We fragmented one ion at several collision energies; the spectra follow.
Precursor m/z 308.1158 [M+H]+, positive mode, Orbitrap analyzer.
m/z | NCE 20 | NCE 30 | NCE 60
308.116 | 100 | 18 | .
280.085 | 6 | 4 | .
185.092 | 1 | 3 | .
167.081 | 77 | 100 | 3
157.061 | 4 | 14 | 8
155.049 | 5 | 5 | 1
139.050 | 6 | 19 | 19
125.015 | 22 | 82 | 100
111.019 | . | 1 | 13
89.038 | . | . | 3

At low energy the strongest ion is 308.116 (C15H19ClN3O2+), but at high energy 125.015 (C7H6Cl+) outgrows it.
Fragments: 167.081 C8H11N2O2+, 139.050 C6H7N2O2+, 125.015 C7H6Cl+
Formula: C15H18ClN3O2
Smiles: CCOc1nn(CC)cc1C(=O)NCc1ccc(Cl)cc1
